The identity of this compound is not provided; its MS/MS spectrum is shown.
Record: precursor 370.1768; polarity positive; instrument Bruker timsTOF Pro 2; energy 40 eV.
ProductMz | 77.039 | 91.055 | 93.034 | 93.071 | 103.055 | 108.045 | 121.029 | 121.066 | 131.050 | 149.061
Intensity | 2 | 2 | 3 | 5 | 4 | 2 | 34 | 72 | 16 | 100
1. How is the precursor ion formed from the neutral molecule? [M+H]+
2. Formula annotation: C20H23N3O4
3. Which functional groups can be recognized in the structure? amide, phenol, benzene ring, pyridine, pyrrolidine
4. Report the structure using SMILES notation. CCOc1ccccc1C(=O)N1CCCC1C(=O)NCc1ccc(O)nc1
